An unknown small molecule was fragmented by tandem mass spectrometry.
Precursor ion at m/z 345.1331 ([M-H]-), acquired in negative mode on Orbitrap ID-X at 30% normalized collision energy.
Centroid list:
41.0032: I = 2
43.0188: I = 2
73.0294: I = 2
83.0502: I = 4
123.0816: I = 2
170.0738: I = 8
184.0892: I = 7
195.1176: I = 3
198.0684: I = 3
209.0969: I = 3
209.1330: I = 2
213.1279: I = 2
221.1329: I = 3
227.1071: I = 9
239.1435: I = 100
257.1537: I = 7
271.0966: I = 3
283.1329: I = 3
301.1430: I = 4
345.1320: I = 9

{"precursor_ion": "C19H21O6-", "formula": "C19H22O6", "rdbe": "9", "class": "Prenol lipids / Diterpenoids", "np_class": "Terpenoids / Diterpenoids", "smiles": "C=C1CC23CC1C(O)CC2C12C=CC(O)C(C)(C(=O)O1)C2C3C(=O)O", "name": "Gibberellin A30"}
